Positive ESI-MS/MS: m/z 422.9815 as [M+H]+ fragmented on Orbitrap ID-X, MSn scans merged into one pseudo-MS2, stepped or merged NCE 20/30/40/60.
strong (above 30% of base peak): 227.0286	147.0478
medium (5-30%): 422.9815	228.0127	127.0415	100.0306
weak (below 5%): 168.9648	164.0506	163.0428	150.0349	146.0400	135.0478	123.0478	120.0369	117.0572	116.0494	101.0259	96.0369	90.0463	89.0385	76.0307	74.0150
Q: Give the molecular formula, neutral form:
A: C17H12BrFN2O3S
Q: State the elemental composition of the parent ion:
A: C17H13BrFN2O3S+
Q: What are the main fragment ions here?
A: 227.0286 C9H8FN2O2S+; 100.0306 C8H4+; 74.0150 C6H2+
Q: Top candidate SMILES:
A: O=C(Cc1ccc(Br)cc1)NS(=O)(=O)c1ccc(F)c2ncccc12
